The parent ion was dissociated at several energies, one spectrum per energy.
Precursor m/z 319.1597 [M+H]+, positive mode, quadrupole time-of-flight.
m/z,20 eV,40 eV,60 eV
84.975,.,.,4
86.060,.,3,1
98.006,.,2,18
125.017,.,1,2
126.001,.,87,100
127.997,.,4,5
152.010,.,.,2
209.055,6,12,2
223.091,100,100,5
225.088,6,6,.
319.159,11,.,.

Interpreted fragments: 126.001 C5H4NOS+, 98.006 C4H4NS+
Formula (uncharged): C16H22N4OS
Give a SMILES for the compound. Cc1cc(C)n(CC2CCCCN2C(=O)c2csc(C)n2)n1
Which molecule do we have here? 2-[(3,5-dimethyl-1H-pyrazol-1-yl)methyl]-1-(2-methyl-1,3-thiazole-4-carbonyl)piperidine
